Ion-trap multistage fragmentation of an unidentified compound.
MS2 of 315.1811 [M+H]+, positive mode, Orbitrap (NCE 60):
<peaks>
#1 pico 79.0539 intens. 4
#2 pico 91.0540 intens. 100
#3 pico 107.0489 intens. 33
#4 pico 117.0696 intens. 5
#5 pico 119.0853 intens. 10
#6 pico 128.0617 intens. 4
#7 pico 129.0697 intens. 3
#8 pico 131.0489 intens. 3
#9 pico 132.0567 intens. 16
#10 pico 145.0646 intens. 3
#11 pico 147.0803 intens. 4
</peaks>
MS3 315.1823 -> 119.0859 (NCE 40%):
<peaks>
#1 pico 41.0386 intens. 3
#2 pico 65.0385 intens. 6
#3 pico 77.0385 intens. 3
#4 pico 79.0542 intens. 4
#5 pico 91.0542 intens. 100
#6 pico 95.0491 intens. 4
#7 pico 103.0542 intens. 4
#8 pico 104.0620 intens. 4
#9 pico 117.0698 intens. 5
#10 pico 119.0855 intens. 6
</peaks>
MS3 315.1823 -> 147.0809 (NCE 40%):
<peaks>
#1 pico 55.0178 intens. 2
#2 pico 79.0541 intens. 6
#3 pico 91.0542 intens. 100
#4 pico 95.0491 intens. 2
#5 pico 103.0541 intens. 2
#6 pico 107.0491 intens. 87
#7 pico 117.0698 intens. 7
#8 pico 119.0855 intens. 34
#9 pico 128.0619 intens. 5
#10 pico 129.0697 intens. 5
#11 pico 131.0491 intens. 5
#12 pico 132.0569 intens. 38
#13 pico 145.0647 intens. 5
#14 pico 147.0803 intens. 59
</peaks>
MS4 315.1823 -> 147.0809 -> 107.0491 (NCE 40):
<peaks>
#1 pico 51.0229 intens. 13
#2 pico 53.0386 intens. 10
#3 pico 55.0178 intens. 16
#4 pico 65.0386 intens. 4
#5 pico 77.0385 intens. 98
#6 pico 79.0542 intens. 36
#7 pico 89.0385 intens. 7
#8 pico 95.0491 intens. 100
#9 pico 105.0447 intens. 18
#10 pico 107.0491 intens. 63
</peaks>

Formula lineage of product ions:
C17H23N4O2+ -(C8H12N4O2)-> C9H11+
C17H23N4O2+ -(C7H12N4O)-> C10H11O+ -(C3H4)-> C7H7O+
- What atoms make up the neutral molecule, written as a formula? C17H22N4O2
- Report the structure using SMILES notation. c1ccc(OC2CC2)c(Cn2cc(CN3CCOCC3)nn2)c1
